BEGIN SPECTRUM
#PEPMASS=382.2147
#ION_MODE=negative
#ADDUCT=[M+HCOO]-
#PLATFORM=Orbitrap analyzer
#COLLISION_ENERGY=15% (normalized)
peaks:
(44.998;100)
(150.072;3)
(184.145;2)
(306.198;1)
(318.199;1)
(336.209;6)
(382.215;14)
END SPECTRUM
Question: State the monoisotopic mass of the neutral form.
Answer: 337.2166
Question: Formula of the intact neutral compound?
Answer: C18H28FN3O2
Question: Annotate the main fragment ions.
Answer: 336.209 C18H27FN3O2-
Question: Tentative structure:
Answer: CCN1CCCCC1CNC(=O)NCC(CO)c1ccc(F)cc1
